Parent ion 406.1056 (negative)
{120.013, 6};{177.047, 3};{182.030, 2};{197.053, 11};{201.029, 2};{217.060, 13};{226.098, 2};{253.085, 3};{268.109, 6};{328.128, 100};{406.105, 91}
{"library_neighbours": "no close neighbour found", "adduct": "[M-H]-", "neutral_mass": "407.1127", "candidate_formulas": "C16H20F3N3O4S (+0.5 ppm), C18H27ClFNO2S2 (-6.6 ppm), C12H16F3N9O2S (+7.1 ppm); 175 CHNOPSFCl formulas within 10 ppm", "formula": "C16H20F3N3O4S", "groups": "amide, sulfonamide, benzene ring, piperidine, trifluoromethyl", "smiles": "CC(=O)Nc1ccc(NC(=O)C2CCCN(S(C)(=O)=O)C2)c(C(F)(F)F)c1", "instrument": "Bruker timsTOF Pro 2", "collision_energy": "stepped 20/40/60 eV", "ccs": "189.6"}
